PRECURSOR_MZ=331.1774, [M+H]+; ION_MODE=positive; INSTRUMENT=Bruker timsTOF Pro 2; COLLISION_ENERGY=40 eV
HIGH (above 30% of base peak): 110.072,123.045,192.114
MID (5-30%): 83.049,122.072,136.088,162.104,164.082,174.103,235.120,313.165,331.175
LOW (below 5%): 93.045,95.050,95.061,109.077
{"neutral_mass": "330.1692", "precursor_ion": "C17H23N4O3+", "fragments": "192.114 C10H14N3O+, 174.103 C10H12N3+, 164.082 C8H10N3O+, 162.104 C9H12N3+, 123.045 C7H7O2+, 122.072 C6H8N3+, 110.072 C5H8N3+, 83.049 C5H7O+", "formula": "C17H22N4O3", "rdbe": "9", "groups": "amide; aniline nitrogen; furan; pyrimidine", "smiles": "CCc1ccoc1C(=O)NC1CCOCC1Nc1ccnc(C)n1", "name": "3-ethyl-N-[(3S,4S)-3-[(2-methylpyrimidin-4-yl)amino]oxan-4-yl]furan-2-carboxamide"}
